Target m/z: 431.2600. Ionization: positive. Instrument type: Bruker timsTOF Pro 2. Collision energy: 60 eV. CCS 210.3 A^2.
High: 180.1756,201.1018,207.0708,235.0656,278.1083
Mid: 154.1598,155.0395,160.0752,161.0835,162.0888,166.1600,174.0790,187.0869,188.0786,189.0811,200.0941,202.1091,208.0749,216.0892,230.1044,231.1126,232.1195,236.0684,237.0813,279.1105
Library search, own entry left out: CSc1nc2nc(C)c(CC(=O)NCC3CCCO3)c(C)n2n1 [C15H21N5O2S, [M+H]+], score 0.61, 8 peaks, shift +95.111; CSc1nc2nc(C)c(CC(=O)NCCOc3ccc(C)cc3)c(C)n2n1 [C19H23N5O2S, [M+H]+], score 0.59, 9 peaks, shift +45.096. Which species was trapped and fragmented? [M+H]+. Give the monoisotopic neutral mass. 430.2515. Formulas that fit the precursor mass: C17H37F2N4O4P (+1.6 ppm), C22H34N6OS (+2.9 ppm), C27H36F2S (+5.0 ppm), C19H35ClF4N4 (+9.5 ppm); 82 CHNOPSFCl formulas within 10 ppm. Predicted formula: C22H34N6OS. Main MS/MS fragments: 278.1083 C12H16N5OS+; 235.0656 C10H11N4OS+; 231.1126 C11H13N5O+; 207.0708 C9H11N4S+; 180.1756 C12H22N+. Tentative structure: CSc1nc2nc(C)c(CC(=O)NCCN3CCC4(CCCCC4)CC3)c(C)n2n1.
